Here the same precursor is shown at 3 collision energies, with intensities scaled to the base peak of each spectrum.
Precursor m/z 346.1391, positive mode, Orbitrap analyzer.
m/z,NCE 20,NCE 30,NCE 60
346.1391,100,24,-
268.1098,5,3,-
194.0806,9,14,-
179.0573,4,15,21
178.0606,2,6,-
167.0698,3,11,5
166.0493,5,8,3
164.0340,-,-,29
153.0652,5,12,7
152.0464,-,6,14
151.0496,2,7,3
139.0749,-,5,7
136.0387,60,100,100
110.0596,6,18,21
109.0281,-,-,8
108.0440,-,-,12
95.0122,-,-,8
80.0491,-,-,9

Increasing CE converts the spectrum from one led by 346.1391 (C17H20N3O5+) to one led by 136.0387 (C7H6NO2+).
Precursor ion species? [M+H]+
Which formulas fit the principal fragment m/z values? 194.0806 C10H12NO3+, 179.0573 C9H9NO3+, 167.0698 C9H11O3+, 153.0652 C7H9N2O2+, 136.0387 C7H6NO2+, 110.0596 C6H8NO+, 108.0440 C6H6NO+
Elemental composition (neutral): C17H19N3O5
Tentative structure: COc1cc(OC)c(OC)cc1C=NNC(=O)c1ccc(=O)n(C)c1
